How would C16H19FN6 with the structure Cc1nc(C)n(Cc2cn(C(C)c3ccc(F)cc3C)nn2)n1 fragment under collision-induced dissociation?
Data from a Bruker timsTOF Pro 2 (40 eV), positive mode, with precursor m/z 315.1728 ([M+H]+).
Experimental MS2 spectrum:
strong (> 30 %): 98.072,137.077
medium (5–30 %): 109.046,115.056,117.071,136.057,148.058,149.065,174.073,175.080
weak (≤ 5 %): 91.055,124.057,135.059,162.072,188.089,190.103
Ion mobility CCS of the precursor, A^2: 180.0
